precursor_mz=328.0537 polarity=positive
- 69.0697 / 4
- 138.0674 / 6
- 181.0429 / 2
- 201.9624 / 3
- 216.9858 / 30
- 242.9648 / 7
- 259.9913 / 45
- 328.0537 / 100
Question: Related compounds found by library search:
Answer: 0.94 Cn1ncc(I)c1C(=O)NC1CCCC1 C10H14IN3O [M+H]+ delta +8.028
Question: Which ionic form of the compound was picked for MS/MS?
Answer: [M+H]+
Question: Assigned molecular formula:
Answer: C14H18BrNO3
Question: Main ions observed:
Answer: 259.9913 C9H11BrNO3+; 242.9648 C9H8BrO3+; 216.9858 C8H10BrO2+; 138.0674 C8H10O2+; 69.0697 C5H9+
Question: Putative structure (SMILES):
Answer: COc1cc(C(=O)NC2CCCC2)cc(OC)c1Br
Question: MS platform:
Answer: Orbitrap ID-X
Question: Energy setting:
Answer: NCE 20%
